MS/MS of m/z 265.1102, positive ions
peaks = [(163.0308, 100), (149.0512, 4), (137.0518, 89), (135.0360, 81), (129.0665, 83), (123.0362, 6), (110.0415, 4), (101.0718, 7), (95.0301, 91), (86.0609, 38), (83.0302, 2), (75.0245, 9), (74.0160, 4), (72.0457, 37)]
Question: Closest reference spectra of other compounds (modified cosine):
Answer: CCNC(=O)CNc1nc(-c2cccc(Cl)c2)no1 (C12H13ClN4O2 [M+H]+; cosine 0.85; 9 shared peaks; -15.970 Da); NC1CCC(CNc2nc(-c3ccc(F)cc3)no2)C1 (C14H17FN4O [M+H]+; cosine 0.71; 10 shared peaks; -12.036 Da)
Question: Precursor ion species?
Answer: [M+H]+
Question: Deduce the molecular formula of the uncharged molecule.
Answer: C12H13FN4O2
Question: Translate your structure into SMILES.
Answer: CN(C)C(=O)CNc1nc(-c2ccc(F)cc2)no1
Question: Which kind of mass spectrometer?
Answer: Bruker timsTOF Pro 2
Question: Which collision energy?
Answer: 40 eV
Question: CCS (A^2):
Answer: 159.3
